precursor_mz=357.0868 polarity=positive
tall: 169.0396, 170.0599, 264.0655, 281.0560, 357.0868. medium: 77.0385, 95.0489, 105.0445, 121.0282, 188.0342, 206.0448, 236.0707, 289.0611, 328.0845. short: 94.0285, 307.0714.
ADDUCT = [M+H]+
FORMULA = C21H12N2O4
FRAGMENTS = 328.0845 C20H12N2O3+; 289.0611 C17H9N2O3+; 281.0560 C15H9N2O4+; 169.0396 C10H5N2O+; 77.0385 C6H5+
RDBE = 17
SMILES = O=c1c2ccccc2oc2nc(-c3ccco3)n(-c3ccccc3)c(=O)c12
INSTRUMENT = Orbitrap ID-X
COLLISION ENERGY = NCE 60%
